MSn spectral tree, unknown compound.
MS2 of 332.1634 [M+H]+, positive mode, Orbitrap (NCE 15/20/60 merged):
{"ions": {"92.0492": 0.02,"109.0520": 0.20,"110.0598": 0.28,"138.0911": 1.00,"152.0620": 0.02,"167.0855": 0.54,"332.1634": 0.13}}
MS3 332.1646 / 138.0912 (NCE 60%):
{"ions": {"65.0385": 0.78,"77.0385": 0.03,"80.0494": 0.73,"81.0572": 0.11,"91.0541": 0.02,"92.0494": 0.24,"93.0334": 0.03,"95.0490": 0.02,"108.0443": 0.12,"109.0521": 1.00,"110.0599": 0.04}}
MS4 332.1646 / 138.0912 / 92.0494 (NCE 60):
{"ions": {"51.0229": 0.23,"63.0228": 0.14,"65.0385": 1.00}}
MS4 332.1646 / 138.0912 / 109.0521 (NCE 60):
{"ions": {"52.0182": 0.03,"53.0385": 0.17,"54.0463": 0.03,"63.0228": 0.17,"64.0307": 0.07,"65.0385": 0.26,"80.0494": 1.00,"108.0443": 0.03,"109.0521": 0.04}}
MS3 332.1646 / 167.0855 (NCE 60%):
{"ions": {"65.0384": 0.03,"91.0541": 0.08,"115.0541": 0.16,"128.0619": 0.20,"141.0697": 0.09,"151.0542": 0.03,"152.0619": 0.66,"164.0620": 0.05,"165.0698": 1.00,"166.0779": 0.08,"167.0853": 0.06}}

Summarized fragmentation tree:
C22H22NO2+, minus C14H10O gives C8H12NO+, minus C2H6O gives C6H6N+
C22H22NO2+, minus C14H10O gives C8H12NO+, minus C2H5 gives C6H7NO+
C22H22NO2+, minus C9H11NO2 gives C13H11+
Q: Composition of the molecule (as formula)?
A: C22H21NO2
Q: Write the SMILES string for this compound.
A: CCOc1ccccc1NC(=O)Cc1ccc(-c2ccccc2)cc1
